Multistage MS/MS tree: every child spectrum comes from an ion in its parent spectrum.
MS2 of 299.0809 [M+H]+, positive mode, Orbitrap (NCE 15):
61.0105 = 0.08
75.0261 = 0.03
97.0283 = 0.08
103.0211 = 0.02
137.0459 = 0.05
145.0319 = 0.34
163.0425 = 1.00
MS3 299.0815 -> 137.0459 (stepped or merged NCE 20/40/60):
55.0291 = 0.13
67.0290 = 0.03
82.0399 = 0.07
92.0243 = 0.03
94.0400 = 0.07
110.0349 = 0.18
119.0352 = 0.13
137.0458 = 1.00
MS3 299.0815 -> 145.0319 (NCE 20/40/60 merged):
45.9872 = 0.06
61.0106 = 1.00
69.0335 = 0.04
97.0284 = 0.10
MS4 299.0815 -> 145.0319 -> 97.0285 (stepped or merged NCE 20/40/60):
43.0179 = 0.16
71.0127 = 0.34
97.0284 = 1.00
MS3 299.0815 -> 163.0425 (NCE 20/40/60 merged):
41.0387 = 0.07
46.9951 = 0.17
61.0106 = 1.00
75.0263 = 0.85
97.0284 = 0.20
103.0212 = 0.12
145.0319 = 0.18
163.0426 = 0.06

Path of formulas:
C11H15N4O4S+ -(C6H10O3S)-> C5H5N4O+
C11H15N4O4S+ -(C5H6N4O2)-> C6H9O2S+ -(CH4S)-> C5H5O2+
C11H15N4O4S+ -(C5H4N4O)-> C6H11O3S+
{"formula": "C11H14N4O4S", "class": "5-deoxy-5-thionucleosides", "smiles": "c1(=O)nc[nH]c2c1ncn2C1OC(CSC)C(O)C1O", "name": "5'-Methylthioinosine"}
